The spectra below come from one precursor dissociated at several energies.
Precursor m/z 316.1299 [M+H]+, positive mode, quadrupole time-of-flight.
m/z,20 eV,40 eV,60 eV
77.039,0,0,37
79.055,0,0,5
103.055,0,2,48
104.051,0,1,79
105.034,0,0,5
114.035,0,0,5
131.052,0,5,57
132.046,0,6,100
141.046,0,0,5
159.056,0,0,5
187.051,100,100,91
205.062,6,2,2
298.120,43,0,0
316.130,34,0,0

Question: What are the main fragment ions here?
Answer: 298.120 C16H16N3O3+, 187.051 C10H7N2O2+, 104.051 C7H6N+, 77.039 C6H5+
Question: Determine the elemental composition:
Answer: C16H17N3O4
Question: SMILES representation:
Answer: O=C(NC1CCC(C(=O)O)C1)c1cc(-c2ccccc2O)[nH]n1
